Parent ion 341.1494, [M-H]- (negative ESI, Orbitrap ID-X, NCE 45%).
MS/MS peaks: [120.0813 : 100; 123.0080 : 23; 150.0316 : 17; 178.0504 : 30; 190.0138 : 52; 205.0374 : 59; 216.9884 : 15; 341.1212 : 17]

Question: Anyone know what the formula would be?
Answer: C19H22N2O4
Question: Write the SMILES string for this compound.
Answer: C(=O)(NCC(=O)Nc1cc(C)cc(C)c1)c1ccc(OC)c(OC)c1
